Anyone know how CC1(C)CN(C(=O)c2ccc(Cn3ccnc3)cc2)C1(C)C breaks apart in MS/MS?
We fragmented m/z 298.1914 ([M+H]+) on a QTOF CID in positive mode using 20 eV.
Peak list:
Abundant, over 30%: 214.098 [C12H12N3O+] 230.155 [C15H20NO+] 298.192 [C18H24N3O+]. Less abundant, 5 to 30%: 146.061 [C9H8NO+] 185.072 [C11H9N2O+] 202.160 [C14H20N+]. Low abundance, up to 5%: 118.042 173.133.
Collision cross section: 187.1
